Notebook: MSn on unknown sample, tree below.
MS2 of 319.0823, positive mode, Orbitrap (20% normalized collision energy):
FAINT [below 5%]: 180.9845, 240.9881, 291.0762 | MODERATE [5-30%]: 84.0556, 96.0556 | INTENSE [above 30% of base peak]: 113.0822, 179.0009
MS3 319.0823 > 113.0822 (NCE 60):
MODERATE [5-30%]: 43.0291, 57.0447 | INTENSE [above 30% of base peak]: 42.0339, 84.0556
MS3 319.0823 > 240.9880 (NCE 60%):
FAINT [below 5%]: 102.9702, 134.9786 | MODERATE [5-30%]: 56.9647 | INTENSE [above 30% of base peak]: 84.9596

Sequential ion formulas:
C12H12ClN8O+ -(C8H3ClN4O)-> C4H9N4+
{"adduct": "[M+H]+", "formula": "C12H11ClN8O", "smiles": "Cn1cnnc1CNC(=O)c1ccc(-n2cnnn2)cc1Cl"}
